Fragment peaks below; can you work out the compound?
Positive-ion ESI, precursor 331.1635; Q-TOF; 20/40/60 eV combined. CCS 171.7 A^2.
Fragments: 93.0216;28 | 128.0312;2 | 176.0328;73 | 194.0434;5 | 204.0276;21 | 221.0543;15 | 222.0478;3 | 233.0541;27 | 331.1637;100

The [M+H]+ assignment implies a neutral mass of 331.1635 - 1.0073 = 330.1562 Da.
44 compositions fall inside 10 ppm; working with C16H21F3N2O2 (+2.2 ppm; RDBE 6).
Assign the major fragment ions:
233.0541 C9H8F3N2O2+, loss of C7H14
221.0543 C8H8F3N2O2+, loss of C8H14
204.0276 C8H5F3NO2+, loss of C8H17N
176.0328 C7H5F3NO+, loss of C9H17NO
These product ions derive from CC1CCCC(C)N(C(=O)c2cccc(OCC(F)(F)F)n2)C1, molecular formula C16H21F3N2O2.
